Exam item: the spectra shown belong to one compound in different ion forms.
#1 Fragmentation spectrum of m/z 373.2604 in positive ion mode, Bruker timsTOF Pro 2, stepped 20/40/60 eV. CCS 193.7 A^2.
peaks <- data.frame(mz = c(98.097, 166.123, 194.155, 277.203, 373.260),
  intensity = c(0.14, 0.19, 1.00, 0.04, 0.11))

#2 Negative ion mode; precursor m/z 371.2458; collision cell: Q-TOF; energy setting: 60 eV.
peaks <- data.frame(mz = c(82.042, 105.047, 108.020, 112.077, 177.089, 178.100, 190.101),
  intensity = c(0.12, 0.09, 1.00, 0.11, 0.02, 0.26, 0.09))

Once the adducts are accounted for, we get 372.2531 from 373.2604 as [M+H]+, 372.2531 from 371.2458 as [M-H]-.
FORMULA: C21H32N4O2
FRAGMENTS: from the [M-H]- precursor, 178.100 C9H12N3O-; 112.077 C6H10NO-; 108.020 C4H2N3O-; 105.047 C6H5N2-; 82.042 C3H4N3-
SMILES: O=C(CC1CCC1)Nc1cnn(CC2CCCCN2C(=O)CC2CCC2)c1
